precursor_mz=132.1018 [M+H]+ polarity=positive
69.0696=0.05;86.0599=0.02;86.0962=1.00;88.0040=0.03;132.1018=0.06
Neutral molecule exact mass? 131.0946
Formulas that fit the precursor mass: C6H13NO2 (-0.8 ppm)
Write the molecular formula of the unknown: C6H13NO2
Which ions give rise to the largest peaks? 86.0962 C5H12N+, 69.0696 C5H9+
What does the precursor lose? CH2O2 (formic acid (or H2O + CO)) to 86.0962
Hydrogen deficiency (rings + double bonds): 1
Can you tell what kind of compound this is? Organic acids and derivatives > Carboxylic acids and derivatives > Amino acids, peptides, and analogues
Output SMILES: CCC(C)C(N)C(=O)O
Organisms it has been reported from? Caenorhabditis elegans, Homo sapiens, Escherichia coli and others
Instrument: Orbitrap ID-X
CE: NCE 15%
